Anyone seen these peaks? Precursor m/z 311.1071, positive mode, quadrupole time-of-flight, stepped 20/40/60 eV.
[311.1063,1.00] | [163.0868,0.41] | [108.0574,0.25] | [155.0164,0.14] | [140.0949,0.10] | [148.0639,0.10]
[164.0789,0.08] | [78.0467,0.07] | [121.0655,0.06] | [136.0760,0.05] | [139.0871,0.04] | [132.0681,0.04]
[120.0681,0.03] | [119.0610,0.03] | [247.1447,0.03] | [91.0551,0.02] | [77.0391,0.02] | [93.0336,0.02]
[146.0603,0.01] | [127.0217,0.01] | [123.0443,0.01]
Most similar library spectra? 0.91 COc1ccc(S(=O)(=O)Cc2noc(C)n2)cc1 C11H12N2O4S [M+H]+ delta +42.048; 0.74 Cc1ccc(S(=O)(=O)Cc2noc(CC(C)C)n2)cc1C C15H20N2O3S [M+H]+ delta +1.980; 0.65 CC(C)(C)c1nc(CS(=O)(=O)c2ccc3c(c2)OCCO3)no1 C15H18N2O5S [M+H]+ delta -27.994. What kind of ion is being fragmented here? [M+H]+. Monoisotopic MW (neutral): 310.0987. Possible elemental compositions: C14H15F5O2 (+1.9 ppm), C14H18N2O4S (+3.5 ppm), C12H20FO6P (+5.4 ppm); 56 CHNOPSFCl formulas within 10 ppm. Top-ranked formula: C14H18N2O4S. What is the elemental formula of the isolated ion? C14H19N2O4S+. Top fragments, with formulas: 155.0164 C7H7O2S+, 140.0949 C7H12N2O+, 139.0871 C7H11N2O+, 120.0681 C7H8N2+, 108.0574 C7H8O+, 78.0467 C6H6+. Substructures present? sulfone; methoxy; benzene ring. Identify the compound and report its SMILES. COc1ccc(S(=O)(=O)Cc2noc(C(C)(C)C)n2)cc1.
